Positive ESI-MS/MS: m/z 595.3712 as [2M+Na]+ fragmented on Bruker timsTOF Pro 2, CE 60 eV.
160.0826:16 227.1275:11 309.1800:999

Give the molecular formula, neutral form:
C15H22N6
Please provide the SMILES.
Cn1c(CN2CCCC2Cn2cccn2)nnc1C1CC1
